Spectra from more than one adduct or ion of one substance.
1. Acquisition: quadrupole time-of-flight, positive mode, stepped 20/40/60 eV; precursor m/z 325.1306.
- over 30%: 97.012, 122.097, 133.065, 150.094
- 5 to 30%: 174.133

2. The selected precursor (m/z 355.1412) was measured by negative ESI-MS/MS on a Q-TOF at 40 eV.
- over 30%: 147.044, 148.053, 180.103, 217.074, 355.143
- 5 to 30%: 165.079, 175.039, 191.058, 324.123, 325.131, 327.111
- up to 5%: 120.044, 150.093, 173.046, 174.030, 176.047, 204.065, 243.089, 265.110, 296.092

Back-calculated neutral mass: 356.1495 from 325.1306 as [M+H-CH3OH]+, 356.1485 from 355.1412 as [M-H]-.
What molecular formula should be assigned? C18H20N4O4. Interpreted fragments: from the [M+H-CH3OH]+ precursor, 133.065 C9H9O+; 122.097 C8H12N+. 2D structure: COCc1ccc(C2CCCN2C(=O)c2cnc3c(cnn3C)c2O)o1. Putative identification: 5-{2-[5-(methoxymethyl)furan-2-yl]pyrrolidine-1-carbonyl}-1-methyl-1H-pyrazolo[3,4-b]pyridin-4-ol.
